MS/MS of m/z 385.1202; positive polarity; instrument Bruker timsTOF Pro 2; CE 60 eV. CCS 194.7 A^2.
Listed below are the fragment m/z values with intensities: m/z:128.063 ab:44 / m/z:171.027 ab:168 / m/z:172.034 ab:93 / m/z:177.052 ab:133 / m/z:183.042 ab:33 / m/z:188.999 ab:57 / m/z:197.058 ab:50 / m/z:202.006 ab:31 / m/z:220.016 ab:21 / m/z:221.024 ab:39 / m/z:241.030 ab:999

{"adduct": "[M+H]+", "formula": "C18H19F3N2O2S", "smiles": "CNC(=O)C1CN(Cc2ccc(-c3ccc(C(F)(F)F)cc3)s2)CCO1", "name": "N-methyl-4-({5-[4-(trifluoromethyl)phenyl]thiophen-2-yl}methyl)morpholine-2-carboxamide"}
